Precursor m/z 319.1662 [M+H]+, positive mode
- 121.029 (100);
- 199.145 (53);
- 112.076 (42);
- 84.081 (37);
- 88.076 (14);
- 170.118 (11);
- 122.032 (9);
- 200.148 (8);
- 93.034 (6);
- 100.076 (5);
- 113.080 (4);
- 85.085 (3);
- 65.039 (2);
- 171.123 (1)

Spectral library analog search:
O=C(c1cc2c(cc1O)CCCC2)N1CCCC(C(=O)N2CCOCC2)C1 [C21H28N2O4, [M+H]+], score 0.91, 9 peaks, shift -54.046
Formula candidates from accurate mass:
C8H24FN6O4P (+2.7 ppm), C17H22N2O4 (+3.0 ppm), C12H22F4N2O3 (+7.1 ppm), C12H20F2N6O2 (-8.4 ppm), C13H24FN4O2P (-10.0 ppm); 35 CHNOPSFCl formulas within 10 ppm
MolecularFormula:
C17H22N2O4
Interpreted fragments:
199.145 C10H19N2O2+, 121.029 C7H5O2+, 112.076 C6H10NO+
From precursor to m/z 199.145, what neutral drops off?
C7H4O2
Anything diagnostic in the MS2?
100.076 = methylene-morpholinium; 84.081 = tetrahydropyridinium (piperidine type)
Which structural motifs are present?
amide; phenol; benzene ring; piperidine; morpholine
Structural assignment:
O=C(c1ccccc1O)N1CCCC(C(=O)N2CCOCC2)C1
Which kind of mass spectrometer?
Bruker timsTOF Pro 2
CE:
40 eV
CCS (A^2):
173.1
